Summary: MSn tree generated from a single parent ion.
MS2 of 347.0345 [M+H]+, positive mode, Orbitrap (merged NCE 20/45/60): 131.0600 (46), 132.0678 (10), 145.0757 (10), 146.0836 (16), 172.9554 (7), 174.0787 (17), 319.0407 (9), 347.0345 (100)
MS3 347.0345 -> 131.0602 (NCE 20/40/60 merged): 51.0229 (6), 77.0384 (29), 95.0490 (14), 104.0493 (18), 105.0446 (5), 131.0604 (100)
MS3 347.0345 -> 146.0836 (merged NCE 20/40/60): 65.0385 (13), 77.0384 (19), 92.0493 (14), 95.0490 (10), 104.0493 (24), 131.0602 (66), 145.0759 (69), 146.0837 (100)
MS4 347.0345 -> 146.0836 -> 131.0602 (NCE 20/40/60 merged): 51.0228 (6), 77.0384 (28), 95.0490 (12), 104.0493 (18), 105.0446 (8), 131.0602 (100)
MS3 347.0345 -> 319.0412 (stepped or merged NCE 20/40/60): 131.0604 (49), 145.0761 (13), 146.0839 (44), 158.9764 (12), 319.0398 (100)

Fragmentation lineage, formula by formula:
C17H13Cl2N2O2+ -(C9H6Cl2O2)-> C8H7N2+
C17H13Cl2N2O2+ -(C8H3Cl2O2)-> C9H10N2+ -(CH3)-> C8H7N2+
C17H13Cl2N2O2+ -(CO)-> C16H13Cl2N2O+
FORMULA	C17H12Cl2N2O2
SMILES	c1(OCC(=O)c2ccc(Cl)c(Cl)c2)nc2ccccc2nc1C
